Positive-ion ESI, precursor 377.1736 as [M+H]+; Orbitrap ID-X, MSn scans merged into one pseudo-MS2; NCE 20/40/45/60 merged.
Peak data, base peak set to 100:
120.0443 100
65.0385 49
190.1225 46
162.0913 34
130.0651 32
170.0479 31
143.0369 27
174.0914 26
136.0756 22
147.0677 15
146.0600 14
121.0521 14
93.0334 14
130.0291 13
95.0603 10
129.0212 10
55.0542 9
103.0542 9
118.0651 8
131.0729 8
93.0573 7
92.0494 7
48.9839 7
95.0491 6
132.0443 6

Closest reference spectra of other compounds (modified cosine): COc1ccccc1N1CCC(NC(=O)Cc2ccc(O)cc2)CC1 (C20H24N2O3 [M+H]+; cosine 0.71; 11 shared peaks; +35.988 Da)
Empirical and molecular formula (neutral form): C19H25ClN4O2
Give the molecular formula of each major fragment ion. 190.1225 C12H16NO+, 174.0914 C11H12NO+, 170.0479 C7H9ClN3+, 162.0913 C10H12NO+, 143.0369 C6H8ClN2+, 130.0651 C9H8N+, 120.0443 C7H6NO+, 65.0385 C5H5+
Structure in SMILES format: c1(Cl)c(C)nn(CC(=O)NC2CCN(c3ccccc3OC)CC2)c1C
